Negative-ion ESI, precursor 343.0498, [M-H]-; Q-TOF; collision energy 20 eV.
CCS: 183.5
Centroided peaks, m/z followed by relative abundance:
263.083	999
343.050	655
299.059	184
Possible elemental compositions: C11H17FO9S (-1.9 ppm), C17H13ClN2O4 (+2.0 ppm), C12H22Cl2N2OS2 (+5.9 ppm); 121 CHNOPSFCl formulas within 10 ppm. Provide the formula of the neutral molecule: C17H13ClN2O4. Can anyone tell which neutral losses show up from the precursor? CO2 (carbon dioxide) to 299.059. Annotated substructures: carboxylic acid; amide; lactam; benzene ring; aryl chloride. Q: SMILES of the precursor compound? c1(Cl)ccc(NC(=O)c2ccc3c(c2)CCC(=O)N3)cc1C(=O)O.
